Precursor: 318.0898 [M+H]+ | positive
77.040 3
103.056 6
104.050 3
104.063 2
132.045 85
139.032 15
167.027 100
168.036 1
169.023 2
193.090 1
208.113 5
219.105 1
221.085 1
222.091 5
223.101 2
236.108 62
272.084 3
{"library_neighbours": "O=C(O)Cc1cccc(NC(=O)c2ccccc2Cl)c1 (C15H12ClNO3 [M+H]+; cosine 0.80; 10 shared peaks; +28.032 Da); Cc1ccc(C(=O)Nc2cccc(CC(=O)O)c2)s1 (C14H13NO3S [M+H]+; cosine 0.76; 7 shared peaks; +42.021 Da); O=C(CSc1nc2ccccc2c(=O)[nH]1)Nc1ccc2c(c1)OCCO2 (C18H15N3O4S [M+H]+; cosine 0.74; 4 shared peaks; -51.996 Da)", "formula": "C17H16ClNO3", "smiles": "Cc1cc(Cl)c(C(=O)Nc2cccc(CC(=O)O)c2)cc1C", "instrument": "Bruker timsTOF Pro 2", "collision_energy": "40 eV"}
